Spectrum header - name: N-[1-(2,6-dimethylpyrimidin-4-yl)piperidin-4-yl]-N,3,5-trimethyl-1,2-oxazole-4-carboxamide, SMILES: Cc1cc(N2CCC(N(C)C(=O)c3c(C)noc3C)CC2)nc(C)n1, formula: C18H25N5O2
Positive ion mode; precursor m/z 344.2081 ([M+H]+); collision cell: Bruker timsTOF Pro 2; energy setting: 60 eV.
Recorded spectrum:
ProductMz | Relative intensity
66.034 | 2.5
80.050 | 2.6
82.029 | 8.3
95.061 | 5.0
107.061 | 18.9
108.069 | 18.4
121.077 | 2.4
123.086 | 3.2
124.040 | 12.2
124.088 | 3.7
135.092 | 2.8
136.088 | 100.0
148.088 | 9.8
150.104 | 8.0
162.103 | 11.0
176.119 | 3.0
190.135 | 14.6
219.161 | 5.6
Ion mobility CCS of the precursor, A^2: 189.9
